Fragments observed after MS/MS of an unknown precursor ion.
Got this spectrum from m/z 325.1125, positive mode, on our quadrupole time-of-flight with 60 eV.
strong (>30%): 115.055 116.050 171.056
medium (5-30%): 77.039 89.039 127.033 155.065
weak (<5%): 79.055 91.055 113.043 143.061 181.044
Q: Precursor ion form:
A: [M+H]+
Q: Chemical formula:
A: C17H16N4OS
Q: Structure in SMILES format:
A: O=C(Nc1nc2c(s1)CCCC2)c1cc(-c2ccccc2)[nH]n1
